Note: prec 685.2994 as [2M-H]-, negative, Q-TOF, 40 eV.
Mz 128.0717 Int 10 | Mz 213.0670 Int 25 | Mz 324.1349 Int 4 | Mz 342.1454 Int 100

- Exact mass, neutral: 343.1532
- Formula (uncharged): C18H21N3O4
- Name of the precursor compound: 1-[4-(4-oxo-3,4-dihydroquinazolin-2-yl)butanamido]cyclopentane-1-carboxylic acid
- Structure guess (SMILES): O=C(CCCc1nc2ccccc2c(=O)[nH]1)NC1(C(=O)O)CCCC1
